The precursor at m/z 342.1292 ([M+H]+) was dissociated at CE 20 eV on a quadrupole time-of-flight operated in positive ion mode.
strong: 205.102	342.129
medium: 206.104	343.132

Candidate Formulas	C15H20FN3O3S (+2.9 ppm), C15H15N7O3 (-5.0 ppm), C20H20FNOS (-8.9 ppm); 64 CHNOPSFCl formulas within 10 ppm
Formula	C15H20FN3O3S
Rdbe	7
Smiles	CS(=O)(=O)NCC1CCN(Cc2nc3ccc(F)cc3o2)CC1
